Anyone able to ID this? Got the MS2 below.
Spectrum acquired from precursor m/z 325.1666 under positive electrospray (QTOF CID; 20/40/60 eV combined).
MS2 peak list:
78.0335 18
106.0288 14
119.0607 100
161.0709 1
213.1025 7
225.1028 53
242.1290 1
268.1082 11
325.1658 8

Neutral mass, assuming [M+H]+: 325.1666 - 1.0073 = 324.1593 Da.
Accurate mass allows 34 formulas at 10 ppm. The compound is C18H20N4O2 (+2.2 ppm, 11 rings plus double bonds).
How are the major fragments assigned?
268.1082 C15H14N3O2+, loss of C3H7N
225.1028 C14H13N2O+, loss of C4H8N2O
213.1025 C13H13N2O+, loss of C5H8N2O
119.0607 C7H7N2+, loss of C11H14N2O2
106.0288 C6H4NO+, loss of C12H17N3O
78.0335 C5H4N+, loss of C13H17N3O2
Cleaved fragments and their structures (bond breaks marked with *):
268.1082 *C(=O)NCc1ccc(N(C)C(=O)c2ccncc2)cc1
225.1028 *Cc1ccc(N(C)C(=O)c2ccncc2)cc1
213.1025 *c1ccc(N(C)C(=O)c2ccncc2)cc1
106.0288 *C(=O)c1ccncc1
Spectrum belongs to N-methyl-N-[4-({[(prop-2-en-1-yl)carbamoyl]amino}methyl)phenyl]pyridine-4-carboxamide (C18H20N4O2); structure given as C=CCNC(=O)NCc1ccc(N(C)C(=O)c2ccncc2)cc1.
